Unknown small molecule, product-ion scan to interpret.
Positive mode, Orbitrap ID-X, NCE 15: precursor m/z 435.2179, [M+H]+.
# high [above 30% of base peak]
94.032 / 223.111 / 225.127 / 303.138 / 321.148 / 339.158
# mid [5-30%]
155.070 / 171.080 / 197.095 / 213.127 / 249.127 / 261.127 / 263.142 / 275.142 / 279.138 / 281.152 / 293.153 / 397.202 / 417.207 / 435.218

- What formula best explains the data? C24H31FO6
- Substance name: flunisolide
- What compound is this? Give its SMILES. C1=CC(=O)C=C2C(F)CC3C(C(O)CC4(C)C3CC3OC(C)(C)OC34C(=O)CO)C12C
